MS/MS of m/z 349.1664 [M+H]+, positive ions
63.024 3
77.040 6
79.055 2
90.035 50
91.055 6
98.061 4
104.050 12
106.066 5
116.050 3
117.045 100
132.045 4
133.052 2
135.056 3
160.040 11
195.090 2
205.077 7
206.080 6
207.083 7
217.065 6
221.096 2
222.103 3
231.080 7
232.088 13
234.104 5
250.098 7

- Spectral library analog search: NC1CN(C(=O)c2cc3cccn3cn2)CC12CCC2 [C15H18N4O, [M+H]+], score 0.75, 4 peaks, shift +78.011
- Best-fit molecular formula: C20H20N4O2
- What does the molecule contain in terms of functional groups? amide; nitrile; benzene ring; pyridine; pyrrolidine
- Deduced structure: Cc1nc(C(=O)Nc2cccc(C(=O)N3CCCC3)c2C)ccc1C#N
- MS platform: Bruker timsTOF Pro 2
- Energy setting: 60 eV
- Collision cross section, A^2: 193.2
